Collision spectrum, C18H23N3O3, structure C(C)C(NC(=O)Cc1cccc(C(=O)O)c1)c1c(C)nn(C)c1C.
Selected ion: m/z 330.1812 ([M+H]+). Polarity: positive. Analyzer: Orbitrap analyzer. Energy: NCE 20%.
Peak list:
58.065;3 <C3H8N+>
111.091;17 <C6H11N2+>
149.107;3 <C9H13N2+>
151.123;100 <C9H15N2+>
177.103;8 <C10H13N2O+>
193.134;3 <C11H17N2O+>
213.103;2
312.172;5 <C18H22N3O2+>
330.182;32 <C18H24N3O3+>
